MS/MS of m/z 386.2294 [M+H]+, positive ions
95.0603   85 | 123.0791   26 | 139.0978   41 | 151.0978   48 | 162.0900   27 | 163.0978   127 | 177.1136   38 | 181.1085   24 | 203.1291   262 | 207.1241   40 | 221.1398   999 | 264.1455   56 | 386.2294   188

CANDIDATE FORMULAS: C19H27N7O2 (-1.3 ppm), C21H36ClNOS (+3.9 ppm), C12H32FN9S2 (+3.9 ppm), C24H32FNS (-4.7 ppm); 27 CHNOPSFCl formulas within 5 ppm
FORMULA: C19H27N7O2
FRAGMENTS: 264.1455 C12H18N5O2+; 221.1398 C11H17N4O+; 203.1291 C11H15N4+; 163.0978 C8H11N4+; 95.0603 C5H7N2+
SMILES: c1nc(N(C)C)cc(N2CC(O)CC2CNC(=O)C2CC(n3ccnc3)C2)n1
INSTRUMENT: Orbitrap ID-X, MSn scans merged into one pseudo-MS2
COLLISION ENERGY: NCE 20/40/45/60 merged
